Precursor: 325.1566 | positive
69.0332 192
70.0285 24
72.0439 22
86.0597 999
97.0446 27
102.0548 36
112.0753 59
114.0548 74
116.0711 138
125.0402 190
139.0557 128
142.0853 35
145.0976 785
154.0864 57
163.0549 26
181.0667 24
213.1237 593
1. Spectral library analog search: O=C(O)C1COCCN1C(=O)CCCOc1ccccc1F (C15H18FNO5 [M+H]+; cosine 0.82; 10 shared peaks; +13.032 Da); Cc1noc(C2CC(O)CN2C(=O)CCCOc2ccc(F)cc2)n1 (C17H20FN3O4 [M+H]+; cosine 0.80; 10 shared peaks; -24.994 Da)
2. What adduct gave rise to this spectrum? [M+H]+
3. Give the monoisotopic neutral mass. 324.1485
4. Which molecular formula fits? C16H21FN2O4
5. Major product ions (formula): 213.1237 C10H17N2O3+, 145.0976 C6H13N2O2+, 125.0402 C7H6FO+, 86.0597 C4H8NO+, 69.0332 C4H5O+
6. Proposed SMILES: c1ccc(F)c(OCCCC(=O)N2CCOC(C(=O)NC)C2)c1
7. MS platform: Bruker timsTOF Pro 2
8. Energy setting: 40 eV
9. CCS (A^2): 173.2
